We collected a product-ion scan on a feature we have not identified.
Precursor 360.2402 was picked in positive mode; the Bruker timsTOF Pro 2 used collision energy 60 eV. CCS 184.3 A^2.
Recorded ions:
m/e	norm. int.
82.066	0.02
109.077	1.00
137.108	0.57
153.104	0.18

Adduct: [M+H]+. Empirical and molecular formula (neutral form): C19H29N5O2. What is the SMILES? CCc1nnc(C2CCCN(C(=O)Cc3c(C)nn(CC)c3C)C2C)o1.
